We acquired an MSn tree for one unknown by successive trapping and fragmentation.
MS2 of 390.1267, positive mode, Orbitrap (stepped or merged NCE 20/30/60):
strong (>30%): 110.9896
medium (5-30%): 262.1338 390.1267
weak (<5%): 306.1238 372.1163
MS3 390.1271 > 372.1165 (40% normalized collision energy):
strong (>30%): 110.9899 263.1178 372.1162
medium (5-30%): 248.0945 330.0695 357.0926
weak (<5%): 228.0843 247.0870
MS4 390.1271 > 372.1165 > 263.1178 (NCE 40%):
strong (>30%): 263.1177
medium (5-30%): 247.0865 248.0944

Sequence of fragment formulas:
C22H20N3O2S+ -(H2O)-> C22H18N3OS+ -(C5H3NS)-> C17H15N2O+
Adduct: [M+H]+
Formula: C22H19N3O2S
Smiles: O=c1[nH]c2ccccc2nc1-c1cc(C(C)C)ccc1NC(=O)c1cccs1
